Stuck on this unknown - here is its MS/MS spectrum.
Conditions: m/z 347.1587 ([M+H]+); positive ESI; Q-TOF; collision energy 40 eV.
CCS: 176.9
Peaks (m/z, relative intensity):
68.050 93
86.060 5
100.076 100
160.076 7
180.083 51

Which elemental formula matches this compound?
C16H21F3N2O3
Which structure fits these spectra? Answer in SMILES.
COC1CNC(C(=O)NC(C)COc2ccccc2C(F)(F)F)C1
